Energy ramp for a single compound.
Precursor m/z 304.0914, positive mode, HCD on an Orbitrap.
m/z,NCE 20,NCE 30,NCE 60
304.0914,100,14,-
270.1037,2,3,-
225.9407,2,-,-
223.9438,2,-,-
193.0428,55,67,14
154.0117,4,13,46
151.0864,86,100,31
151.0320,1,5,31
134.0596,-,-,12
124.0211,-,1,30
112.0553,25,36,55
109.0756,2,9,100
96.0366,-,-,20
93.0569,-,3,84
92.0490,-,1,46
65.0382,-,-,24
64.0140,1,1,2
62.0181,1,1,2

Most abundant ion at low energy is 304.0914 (C15H15FN3OS+); at high energy it is 109.0756 (C6H9N2+).
1. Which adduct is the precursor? [M+H]+
2. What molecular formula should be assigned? C15H14FN3OS
3. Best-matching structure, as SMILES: CC(=O)Nc1ccc(NC(=S)Nc2ccc(F)cc2)cc1
